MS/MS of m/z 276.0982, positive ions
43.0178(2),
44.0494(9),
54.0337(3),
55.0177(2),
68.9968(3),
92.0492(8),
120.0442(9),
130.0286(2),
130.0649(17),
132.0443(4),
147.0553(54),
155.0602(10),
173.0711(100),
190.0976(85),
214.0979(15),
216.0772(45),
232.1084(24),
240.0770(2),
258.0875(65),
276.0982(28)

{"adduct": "[M+H]+", "candidate_formulas": "C13H13N3O4 (+1.2 ppm), C11H15F2N3OS (+1.9 ppm), C9H17F3NO3P (+4.0 ppm); 15 CHNOPSFCl formulas within 5 ppm", "formula": "C13H13N3O4", "fragments": "258.0875 C13H12N3O3+, 190.0976 C10H12N3O+, 173.0711 C10H9N2O+", "class": "Benzodiazines", "smiles": "CC(NC(=O)CC(=O)O)c1nc(=O)c2ccccc2[nH]1", "instrument": "Orbitrap ID-X", "collision_energy": "merged NCE 20/30/60"}
